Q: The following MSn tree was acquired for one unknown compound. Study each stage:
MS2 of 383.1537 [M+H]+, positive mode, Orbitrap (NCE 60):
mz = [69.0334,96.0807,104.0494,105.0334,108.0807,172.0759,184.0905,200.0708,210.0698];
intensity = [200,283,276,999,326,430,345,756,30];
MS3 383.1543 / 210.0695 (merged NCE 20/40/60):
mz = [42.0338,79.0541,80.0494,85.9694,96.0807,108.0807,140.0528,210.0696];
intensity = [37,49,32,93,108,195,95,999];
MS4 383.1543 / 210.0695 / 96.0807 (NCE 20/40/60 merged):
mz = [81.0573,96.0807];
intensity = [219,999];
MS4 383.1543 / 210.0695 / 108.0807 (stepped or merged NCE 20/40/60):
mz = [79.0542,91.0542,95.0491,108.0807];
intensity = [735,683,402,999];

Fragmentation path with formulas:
C20H23N4O2S+, minus C11H11NO gives C9H12N3OS+
{"formula": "C20H22N4O2S", "smiles": "Cc1oc(-c2ccccc2)nc1CC(=O)Nc1ncc(C2CCNCC2)s1"}
